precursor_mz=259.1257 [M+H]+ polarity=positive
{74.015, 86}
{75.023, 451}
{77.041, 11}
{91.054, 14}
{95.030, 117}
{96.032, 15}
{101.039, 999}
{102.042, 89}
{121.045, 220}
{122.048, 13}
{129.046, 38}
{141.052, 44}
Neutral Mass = 258.1180
Candidate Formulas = C14H20ClFO (-1.0 ppm), C12H16F2N2O2 (+1.7 ppm), C17H19Cl (+3.5 ppm), C15H15FN2O (+6.1 ppm); 14 CHNOPSFCl formulas within 10 ppm
Formula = C12H16F2N2O2
Smiles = O=C(NCCCO)NCCc1cc(F)ccc1F
Name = 1-[2-(2,5-difluorophenyl)ethyl]-3-(3-hydroxypropyl)urea
Instrument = Bruker timsTOF Pro 2
Collision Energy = 60 eV
Ccs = 154.3
